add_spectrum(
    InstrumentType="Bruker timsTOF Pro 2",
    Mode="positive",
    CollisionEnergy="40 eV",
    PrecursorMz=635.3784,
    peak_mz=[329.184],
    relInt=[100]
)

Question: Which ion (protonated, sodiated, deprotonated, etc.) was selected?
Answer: [2M+Na]+
Question: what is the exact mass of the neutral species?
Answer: 306.1943
Question: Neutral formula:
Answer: C17H26N2O3
Question: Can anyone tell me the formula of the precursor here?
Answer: C34H52N4NaO6+
Question: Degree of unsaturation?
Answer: 6
